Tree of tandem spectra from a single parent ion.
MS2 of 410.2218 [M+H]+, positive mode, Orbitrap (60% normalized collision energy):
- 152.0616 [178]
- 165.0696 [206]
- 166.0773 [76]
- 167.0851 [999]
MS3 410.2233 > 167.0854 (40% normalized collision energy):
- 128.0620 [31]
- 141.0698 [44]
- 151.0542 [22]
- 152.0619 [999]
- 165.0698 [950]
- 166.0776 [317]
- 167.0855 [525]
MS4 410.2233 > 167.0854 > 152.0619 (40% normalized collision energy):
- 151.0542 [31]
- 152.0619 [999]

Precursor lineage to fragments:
C27H28N3O+ -(C14H17N3O)-> C13H11+ -(CH3)-> C12H8+
FORMULA	C27H27N3O
SMILES	O=C(Cc1c[nH]c2ccccc12)N1CCN(C(c2ccccc2)c2ccccc2)CC1
